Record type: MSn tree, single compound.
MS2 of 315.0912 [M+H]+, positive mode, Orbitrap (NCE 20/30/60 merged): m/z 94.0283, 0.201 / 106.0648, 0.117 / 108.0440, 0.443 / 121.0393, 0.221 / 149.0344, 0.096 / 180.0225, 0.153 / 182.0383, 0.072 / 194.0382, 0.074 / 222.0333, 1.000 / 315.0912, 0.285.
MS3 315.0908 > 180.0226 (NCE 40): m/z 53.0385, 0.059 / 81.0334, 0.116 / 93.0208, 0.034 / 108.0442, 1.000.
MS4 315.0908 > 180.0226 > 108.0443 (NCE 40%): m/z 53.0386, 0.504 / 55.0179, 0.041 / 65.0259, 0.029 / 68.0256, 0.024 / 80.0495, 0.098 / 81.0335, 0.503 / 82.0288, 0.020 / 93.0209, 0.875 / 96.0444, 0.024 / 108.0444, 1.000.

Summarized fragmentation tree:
C15H15N4O2S+ -(C8H9NO)-> C7H6N3OS+
Question: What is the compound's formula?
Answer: C15H14N4O2S
Question: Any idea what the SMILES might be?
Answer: Cn1c(SCC(=O)Nc2ccccc2)nnc1-c1ccco1
